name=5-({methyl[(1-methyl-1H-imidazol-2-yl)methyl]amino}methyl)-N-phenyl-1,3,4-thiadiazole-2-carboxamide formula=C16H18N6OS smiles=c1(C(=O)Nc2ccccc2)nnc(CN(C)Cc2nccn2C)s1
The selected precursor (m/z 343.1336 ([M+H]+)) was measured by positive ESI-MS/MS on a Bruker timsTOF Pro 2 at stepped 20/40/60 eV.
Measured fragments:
strong (>30%): 95.061 [C5H7N2+]
medium (5-30%): 138.103 [C7H12N3+] 343.134 [C16H19N6OS+]
weak (<5%): 121.011 132.045 261.081 [C12H13N4OS+]
Ion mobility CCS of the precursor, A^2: 186.1
